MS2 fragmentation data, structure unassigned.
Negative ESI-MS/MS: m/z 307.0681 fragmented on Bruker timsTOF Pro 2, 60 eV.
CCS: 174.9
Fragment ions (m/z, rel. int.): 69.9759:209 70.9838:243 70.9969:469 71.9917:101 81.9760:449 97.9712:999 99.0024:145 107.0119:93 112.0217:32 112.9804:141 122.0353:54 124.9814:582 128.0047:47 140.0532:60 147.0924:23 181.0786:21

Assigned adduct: [M-H]-. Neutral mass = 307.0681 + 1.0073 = 308.0754 Da.
69 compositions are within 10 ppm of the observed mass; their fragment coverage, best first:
C10H14F2N4O3S -0.3 ppm, 100%
C13H13FN4O2S +3.4 ppm, 100%
C13H16N4OS2 -3.8 ppm, 100%
C15H17ClN2OS +1.2 ppm, 96%
C14H17N2O2PS +1.8 ppm, 96%
Tie-break: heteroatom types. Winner C13H16N4OS2 (-3.8 ppm, RDBE 8); runner-up C10H14F2N4O3S needs more element kinds.
Sub-formulas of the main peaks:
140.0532 C7H10NS-, loss of C6H5N3OS
128.0047 C4H4N2OS-, loss of C9H11N2S
124.9814 C4HN2OS-, loss of C9H14N2S
112.0217 C5H6NS-, loss of C8H9N3OS
99.0024 C3H3N2S-, loss of C10H12N2OS
81.9760 C3NS-, loss of C10H15N3OS
Each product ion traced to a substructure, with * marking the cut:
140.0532 *CCCc1nc(C)sc1*
128.0047 *C(=O)Nc1cnsc1
124.9814 *C(=O)Nc1cnsc1
112.0217 *Cc1nc(C)sc1*
Candidate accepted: Cc1nc2c(s1)C(N(C)C(=O)Nc1cnsc1)CCC2, C13H16N4OS2.
